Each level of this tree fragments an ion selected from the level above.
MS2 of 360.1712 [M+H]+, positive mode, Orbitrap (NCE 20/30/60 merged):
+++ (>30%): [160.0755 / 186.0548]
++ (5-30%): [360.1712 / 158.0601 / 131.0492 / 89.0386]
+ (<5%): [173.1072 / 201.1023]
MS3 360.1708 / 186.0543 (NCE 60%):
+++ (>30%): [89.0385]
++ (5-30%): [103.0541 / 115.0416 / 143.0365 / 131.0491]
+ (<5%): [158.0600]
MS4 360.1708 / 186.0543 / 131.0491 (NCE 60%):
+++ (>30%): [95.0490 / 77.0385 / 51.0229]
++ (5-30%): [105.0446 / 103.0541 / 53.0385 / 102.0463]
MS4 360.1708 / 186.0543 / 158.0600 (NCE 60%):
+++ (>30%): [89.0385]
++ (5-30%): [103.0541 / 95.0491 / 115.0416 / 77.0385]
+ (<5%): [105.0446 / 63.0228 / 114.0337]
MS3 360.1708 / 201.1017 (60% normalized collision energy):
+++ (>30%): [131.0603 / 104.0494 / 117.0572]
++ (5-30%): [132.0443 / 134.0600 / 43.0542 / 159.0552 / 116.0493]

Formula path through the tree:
C22H22N3O2+, minus C11H14N2 gives C11H8NO2+, minus C2HNO gives C9H7O+
C22H22N3O2+, minus C11H14N2 gives C11H8NO2+, minus CO gives C10H8NO+
C22H22N3O2+, minus C10H9NO gives C12H13N2O+
- MolecularFormula: C22H21N3O2
- Candidate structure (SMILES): CC(C)n1ccc2c(NC(=O)c3cn(C)c(=O)c4ccccc34)cccc21
